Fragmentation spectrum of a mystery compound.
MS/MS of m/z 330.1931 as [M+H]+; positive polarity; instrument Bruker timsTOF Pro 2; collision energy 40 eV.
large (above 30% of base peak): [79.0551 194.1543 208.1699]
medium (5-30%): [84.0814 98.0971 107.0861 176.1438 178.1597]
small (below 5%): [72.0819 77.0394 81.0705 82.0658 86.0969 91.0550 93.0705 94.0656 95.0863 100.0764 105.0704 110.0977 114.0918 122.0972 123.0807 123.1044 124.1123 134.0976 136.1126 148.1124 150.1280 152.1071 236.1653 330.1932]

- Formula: C17H23N5O2
- Predicted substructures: amide, nitrile, morpholine
- Structure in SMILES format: CC1(C)CN(C(=O)Cn2cnc(C#N)n2)CC2(CC3CCC2C3)O1
